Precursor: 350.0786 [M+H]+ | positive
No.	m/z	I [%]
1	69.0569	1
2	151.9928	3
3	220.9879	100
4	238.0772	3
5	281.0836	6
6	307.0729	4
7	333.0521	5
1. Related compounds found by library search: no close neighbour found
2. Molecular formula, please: C13H14F3N3O3S
3. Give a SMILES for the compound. NC(=O)NC1CCN(C(=O)c2ccccc2[S+]([O-])C(F)(F)F)C1
4. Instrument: Orbitrap ID-X
5. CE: NCE 20
